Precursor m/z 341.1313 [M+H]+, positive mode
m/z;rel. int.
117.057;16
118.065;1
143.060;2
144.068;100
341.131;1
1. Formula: C19H20N2O2S
2. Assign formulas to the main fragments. 144.068 C9H8N2+
3. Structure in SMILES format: Cc1cc(C)c(C)c(S(=O)(=O)Nc2cnc3ccccc3c2)c1C
4. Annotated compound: 2,3,5,6-tetramethyl-N-(quinolin-3-yl)benzene-1-sulfonamide
5. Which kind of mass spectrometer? Orbitrap ID-X
6. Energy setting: 45% (normalized)
